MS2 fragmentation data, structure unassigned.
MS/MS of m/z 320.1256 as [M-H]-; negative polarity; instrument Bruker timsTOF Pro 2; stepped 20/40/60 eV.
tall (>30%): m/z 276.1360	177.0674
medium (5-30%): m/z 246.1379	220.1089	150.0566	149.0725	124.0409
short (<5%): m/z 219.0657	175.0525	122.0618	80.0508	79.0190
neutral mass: 321.1325
precursor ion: C15H18N3O5-
fragments: 276.1360 C14H18N3O3-, 177.0674 C9H9N2O2-, 150.0566 C8H8NO2-, 149.0725 C8H9N2O-, 124.0409 C6H6NO2-
neutral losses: CO2 (carbon dioxide) to 276.1360
formula: C15H19N3O5
rdbe: 8
groups: carboxylic acid, amide, furan
smiles: Cc1cc(C(=O)NC(C)c2nc(C(C)(C)C)no2)oc1C(=O)O
